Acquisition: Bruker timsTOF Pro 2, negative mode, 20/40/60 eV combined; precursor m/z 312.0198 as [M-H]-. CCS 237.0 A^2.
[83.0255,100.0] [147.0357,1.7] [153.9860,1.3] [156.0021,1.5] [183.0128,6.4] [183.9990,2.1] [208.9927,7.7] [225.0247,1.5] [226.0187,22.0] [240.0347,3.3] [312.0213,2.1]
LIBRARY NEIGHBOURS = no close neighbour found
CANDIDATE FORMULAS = C12H9ClFN3O4 (+1.6 ppm), C8H7F4N5O2S (+4.5 ppm), C11H12ClF3NO2P (+7.8 ppm); 74 CHNOPSFCl formulas within 10 ppm
FORMULA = C12H9ClFN3O4
FRAGMENTS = 226.0187 C9H6ClFN3O-; 208.9927 C9H3ClFN2O-; 83.0255 C3H3N2O-
RDBE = 9
SMILES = Cc1nc(C(NC(=O)C(=O)O)c2ccc(Cl)c(F)c2)no1
